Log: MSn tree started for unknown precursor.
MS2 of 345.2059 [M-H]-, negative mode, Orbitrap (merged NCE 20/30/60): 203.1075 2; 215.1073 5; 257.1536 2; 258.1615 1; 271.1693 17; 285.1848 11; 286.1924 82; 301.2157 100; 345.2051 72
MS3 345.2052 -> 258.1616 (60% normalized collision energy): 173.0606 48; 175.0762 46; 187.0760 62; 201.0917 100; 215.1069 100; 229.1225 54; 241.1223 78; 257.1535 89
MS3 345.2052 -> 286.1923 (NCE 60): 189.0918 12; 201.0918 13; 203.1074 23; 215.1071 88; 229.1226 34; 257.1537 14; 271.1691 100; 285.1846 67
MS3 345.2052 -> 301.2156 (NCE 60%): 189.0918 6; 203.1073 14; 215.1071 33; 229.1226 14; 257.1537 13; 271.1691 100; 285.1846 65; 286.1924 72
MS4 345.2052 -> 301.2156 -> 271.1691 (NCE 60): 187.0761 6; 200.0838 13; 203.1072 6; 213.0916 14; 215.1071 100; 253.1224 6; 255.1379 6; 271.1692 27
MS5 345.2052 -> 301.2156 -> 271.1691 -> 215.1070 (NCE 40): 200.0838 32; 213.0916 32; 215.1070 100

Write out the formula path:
C21H29O4- -(C4H7O2)-> C17H22O2-
C21H29O4- -(C2H3O2)-> C19H26O2-
C21H29O4- -(CO2)-> C20H29O2- -(C2H6)-> C18H23O2- -(C4H8)-> C14H15O2-
1. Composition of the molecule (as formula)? C21H30O4
2. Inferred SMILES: COC(=O)C12CCCC(C)(C)C1CCc1cc(C(C)C)c(O)c(O)c12
3. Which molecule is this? Methyl Carnosate
4. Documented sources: Salvia officinalis, Salvia rosmarinus and 1 more
